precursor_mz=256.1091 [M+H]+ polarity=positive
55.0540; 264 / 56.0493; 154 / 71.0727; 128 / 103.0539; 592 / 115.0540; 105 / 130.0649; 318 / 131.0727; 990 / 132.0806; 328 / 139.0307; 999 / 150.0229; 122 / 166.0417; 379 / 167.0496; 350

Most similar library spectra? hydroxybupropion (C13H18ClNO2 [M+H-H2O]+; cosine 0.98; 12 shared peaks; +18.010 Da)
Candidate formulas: C9H16F3N3S (+0.5 ppm), C7H13N9S (+1.4 ppm), C13H18ClNO2 (-3.1 ppm), C8H15F2N3O4 (-4.9 ppm); 9 CHNOPSFCl formulas within 5 ppm
What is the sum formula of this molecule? C13H18ClNO2
Name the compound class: Oxazinanes
Name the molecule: Radafaxine
Proposed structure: CC1NC(C)(C)COC1(O)c1cccc(Cl)c1
Which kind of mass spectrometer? Orbitrap ID-X
CE: 60% (normalized)
